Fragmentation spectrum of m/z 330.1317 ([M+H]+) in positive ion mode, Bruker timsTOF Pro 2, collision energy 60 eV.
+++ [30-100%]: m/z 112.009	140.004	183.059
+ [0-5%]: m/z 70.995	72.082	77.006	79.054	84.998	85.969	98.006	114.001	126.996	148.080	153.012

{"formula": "C14H23N3O2S2", "smiles": "CC(C)Cc1cnc(NC(=O)N2CCS(=O)C(C)(C)C2)s1"}
